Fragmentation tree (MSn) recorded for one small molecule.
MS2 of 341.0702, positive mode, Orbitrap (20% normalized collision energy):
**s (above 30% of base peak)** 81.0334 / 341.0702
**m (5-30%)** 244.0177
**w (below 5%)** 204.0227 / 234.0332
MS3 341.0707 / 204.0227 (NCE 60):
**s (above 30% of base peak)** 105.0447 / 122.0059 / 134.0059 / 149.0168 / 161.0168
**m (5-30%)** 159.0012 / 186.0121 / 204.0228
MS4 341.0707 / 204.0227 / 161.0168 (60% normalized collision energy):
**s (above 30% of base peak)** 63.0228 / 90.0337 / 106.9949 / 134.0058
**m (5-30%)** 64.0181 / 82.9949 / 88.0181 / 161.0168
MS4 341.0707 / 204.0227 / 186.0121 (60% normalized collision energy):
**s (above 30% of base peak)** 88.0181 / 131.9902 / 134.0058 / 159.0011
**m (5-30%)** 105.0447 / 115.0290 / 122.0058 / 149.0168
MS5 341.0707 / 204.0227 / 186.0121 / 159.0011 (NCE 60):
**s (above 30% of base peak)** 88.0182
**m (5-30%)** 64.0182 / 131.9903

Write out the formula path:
C16H13N4O3S+, minus C7H7NO2 gives C9H6N3OS+, minus CHNO gives C8H5N2S+
C16H13N4O3S+, minus C7H7NO2 gives C9H6N3OS+, minus H2O gives C9H4N3S+, minus CHN gives C8H3N2S+
Anyone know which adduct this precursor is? [M+H]+. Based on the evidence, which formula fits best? C16H12N4O3S. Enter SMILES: O=C(Cn1cnc2c(sc3ncccc32)c1=O)NCc1ccco1.
